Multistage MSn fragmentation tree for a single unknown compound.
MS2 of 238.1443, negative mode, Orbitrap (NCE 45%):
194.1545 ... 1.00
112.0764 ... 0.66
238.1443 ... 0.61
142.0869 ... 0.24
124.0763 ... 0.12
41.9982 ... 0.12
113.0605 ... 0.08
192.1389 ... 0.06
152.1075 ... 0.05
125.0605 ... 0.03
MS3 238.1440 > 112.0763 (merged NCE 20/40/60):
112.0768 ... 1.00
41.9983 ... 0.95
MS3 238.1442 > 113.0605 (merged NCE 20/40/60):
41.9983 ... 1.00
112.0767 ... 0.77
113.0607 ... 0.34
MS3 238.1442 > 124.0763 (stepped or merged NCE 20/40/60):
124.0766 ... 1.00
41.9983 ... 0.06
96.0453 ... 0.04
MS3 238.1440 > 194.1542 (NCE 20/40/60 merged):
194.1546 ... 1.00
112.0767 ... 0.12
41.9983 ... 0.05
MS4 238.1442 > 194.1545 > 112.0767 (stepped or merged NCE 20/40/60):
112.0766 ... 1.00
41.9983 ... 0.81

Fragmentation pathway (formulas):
C13H20NO3- -(C7H10O2)-> C6H10NO-
C13H20NO3- -(C7H11NO)-> C6H9O2-
C13H20NO3- -(C6H10O2)-> C7H10NO-
C13H20NO3- -(CO2)-> C12H20NO- -(C6H10)-> C6H10NO-
Which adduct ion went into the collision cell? [M-H]-. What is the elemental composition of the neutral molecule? C13H21NO3. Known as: 4-cyclopentaneamidocyclohexane-1-carboxylic acid. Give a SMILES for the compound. O=C(O)C1CCC(NC(=O)C2CCCC2)CC1.
